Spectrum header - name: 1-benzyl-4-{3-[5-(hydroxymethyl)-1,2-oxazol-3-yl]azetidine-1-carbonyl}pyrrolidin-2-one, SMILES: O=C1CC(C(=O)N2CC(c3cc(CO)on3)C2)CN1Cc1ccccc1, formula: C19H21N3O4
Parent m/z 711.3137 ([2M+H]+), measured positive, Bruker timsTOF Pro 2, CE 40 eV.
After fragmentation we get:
91.0549 (28) "C7H7+"
120.0815 (7) "C8H10N+"
155.0821 (3) "C7H11N2O2+"
356.1612 (100) "C19H22N3O4+"
CCS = 259.3
